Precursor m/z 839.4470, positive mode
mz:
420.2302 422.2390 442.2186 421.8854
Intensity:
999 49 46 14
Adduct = [2M+H]+
Formula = C25H29N3O3
Fragments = 420.2302 C25H30N3O3+
Rdbe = 13
Instrument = Bruker timsTOF Pro 2
Collision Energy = 20 eV
Ccs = 283.8
